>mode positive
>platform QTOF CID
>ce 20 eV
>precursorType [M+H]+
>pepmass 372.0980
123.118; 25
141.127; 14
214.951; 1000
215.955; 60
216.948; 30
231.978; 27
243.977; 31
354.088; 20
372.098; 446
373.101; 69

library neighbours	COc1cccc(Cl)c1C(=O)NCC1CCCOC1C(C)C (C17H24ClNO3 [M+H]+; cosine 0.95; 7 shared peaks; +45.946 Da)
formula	C17H23BrFNO2
fragments	243.977 C9H8BrFNO+, 214.951 C8H5BrFO+
smiles	Cc1ccc(F)c(Br)c1C(=O)NCC(C)(C)C1CCOCC1
